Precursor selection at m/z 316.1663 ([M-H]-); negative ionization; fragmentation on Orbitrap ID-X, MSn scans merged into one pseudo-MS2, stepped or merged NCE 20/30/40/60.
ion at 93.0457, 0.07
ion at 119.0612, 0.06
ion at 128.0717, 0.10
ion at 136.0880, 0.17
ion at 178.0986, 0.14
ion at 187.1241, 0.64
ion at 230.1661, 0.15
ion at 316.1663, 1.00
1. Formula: C17H23N3O3
2. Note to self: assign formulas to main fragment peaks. 230.1661 C14H20N3-, 187.1241 C12H15N2-, 178.0986 C9H12N3O-, 136.0880 C7H10N3-, 93.0457 C5H5N2-
3. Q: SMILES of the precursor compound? CC(=O)N1CCN(c2cccc(C(=O)O)n2)CC12CCCCC2
